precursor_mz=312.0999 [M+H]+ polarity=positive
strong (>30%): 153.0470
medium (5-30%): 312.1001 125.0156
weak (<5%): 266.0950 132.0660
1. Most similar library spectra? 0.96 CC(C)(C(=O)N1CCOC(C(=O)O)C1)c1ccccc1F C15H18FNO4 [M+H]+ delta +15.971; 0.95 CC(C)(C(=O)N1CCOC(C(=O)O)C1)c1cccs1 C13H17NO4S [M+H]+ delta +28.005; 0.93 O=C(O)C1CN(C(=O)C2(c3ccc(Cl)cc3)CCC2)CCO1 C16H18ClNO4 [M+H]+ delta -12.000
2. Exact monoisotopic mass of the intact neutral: 311.0924
3. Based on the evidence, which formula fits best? C15H18ClNO4
4. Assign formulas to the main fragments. 153.0470 C9H10Cl+, 132.0660 C5H10NO3+, 125.0156 C7H6Cl+
5. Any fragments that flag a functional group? 125.0156 = chlorobenzyl
6. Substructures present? carboxylic acid; amide; benzene ring; morpholine; aryl chloride
7. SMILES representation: c1ccc(C(C)(C)C(=O)N2CCOC(C(=O)O)C2)c(Cl)c1
8. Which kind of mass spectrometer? Bruker timsTOF Pro 2
9. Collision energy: 20 eV
10. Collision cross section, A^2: 160.8
